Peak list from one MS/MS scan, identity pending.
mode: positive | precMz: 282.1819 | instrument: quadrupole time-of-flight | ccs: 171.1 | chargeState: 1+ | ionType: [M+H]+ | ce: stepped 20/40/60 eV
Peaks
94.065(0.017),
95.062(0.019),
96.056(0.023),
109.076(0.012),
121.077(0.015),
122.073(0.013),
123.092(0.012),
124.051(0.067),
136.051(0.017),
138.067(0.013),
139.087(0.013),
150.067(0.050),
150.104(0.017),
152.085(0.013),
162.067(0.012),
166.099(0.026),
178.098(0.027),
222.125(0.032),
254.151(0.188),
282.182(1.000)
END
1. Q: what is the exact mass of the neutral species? 281.1739
2. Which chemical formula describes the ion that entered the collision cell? C14H24N3O3+
3. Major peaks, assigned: 254.151 C12H20N3O3+; 222.125 C11H16N3O2+; 150.067 C7H8N3O+; 124.051 C5H6N3O+
4. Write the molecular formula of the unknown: C14H23N3O3
5. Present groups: methoxy, aniline nitrogen, morpholine
6. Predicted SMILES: c1ncc(N2CC(COC)OC(C)(C)C2)nc1OCC
